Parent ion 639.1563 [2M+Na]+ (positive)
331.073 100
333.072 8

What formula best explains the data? C14H16N2O4S. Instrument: Bruker timsTOF Pro 2. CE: 40 eV. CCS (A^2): 256.6.
